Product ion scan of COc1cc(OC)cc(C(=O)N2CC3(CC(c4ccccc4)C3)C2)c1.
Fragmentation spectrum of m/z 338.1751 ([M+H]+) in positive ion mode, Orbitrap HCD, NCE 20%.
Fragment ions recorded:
ABUNDANT: 338.175 [C21H24NO3+] 165.055 [C9H9O3+]. LOW ABUNDANCE: 129.070 [C10H9+] 157.101 [C12H13+].
